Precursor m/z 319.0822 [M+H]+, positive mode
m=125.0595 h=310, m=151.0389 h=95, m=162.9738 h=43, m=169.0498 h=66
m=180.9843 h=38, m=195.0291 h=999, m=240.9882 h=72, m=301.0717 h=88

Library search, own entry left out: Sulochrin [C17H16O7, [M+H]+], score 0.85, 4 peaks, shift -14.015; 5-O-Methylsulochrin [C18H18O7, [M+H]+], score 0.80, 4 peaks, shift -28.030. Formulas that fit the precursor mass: C13H15FO8 (-0.5 ppm), C9H20ClN2O6P (+0.5 ppm), C13H14F3N2O2P (+1.3 ppm), C9H12ClFN8O2 (-2.1 ppm), C16H14O7 (+3.1 ppm); 41 CHNOPSFCl formulas within 5 ppm. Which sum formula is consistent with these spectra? C16H14O7. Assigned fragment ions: 195.0291 C9H7O5+; 151.0389 C8H7O3+; 125.0595 C7H9O2+. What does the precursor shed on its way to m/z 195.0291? C7H8O2. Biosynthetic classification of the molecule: Polyketides / Aromatic polyketides / Benzophenones. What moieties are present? ester, ketone, phenol, methoxy, benzene ring. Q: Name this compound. methyl 2-(2,6-dihydroxy-4-methylbenzoyl)-3,5-dihydroxybenzoate. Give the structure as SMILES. COC(=O)c1cc(O)cc(O)c1C(=O)c1c(O)cc(C)cc1O. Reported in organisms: Aspergillus wentii. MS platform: Orbitrap ID-X. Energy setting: NCE 15%.
